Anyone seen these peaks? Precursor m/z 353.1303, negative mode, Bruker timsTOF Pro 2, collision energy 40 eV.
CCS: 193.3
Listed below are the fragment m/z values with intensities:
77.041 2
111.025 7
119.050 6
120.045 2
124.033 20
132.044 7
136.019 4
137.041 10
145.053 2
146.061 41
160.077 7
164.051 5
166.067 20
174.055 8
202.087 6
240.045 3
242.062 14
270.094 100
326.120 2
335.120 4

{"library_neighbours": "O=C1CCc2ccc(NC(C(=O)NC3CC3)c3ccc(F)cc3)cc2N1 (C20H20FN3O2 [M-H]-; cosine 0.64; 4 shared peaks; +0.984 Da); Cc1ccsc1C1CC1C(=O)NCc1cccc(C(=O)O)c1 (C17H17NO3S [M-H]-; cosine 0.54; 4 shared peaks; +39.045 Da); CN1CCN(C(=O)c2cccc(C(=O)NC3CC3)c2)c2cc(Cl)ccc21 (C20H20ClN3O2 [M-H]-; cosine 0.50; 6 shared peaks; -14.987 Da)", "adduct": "[M-H]-", "formula": "C20H19FN2O3", "precursor_ion": "C20H18FN2O3-", "smiles": "O=C(NC1CC1)c1ccc(C(=O)N2CCOc3ccc(F)cc3C2)cc1"}
